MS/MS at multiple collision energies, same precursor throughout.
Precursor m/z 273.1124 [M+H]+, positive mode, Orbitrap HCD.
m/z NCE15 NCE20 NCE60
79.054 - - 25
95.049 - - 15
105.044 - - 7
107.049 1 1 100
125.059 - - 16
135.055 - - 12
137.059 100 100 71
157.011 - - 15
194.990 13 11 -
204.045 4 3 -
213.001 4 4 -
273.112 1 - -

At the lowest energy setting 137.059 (C8H9O2+) is the base peak; at the highest, 107.049 (C7H7O+) is.
{"fragments": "137.059 C8H9O2+, 125.059 C7H9O2+, 107.049 C7H7O+, 95.049 C6H7O+, 79.054 C6H7+", "formula": "C16H16O4", "class": "Linear 1,3-diarylpropanoids", "np_class": "Shikimates and Phenylpropanoids; Flavonoids", "smiles": "COc1cc(O)ccc1CCC(=O)c1ccc(O)cc1", "name": "Loureirin C"}
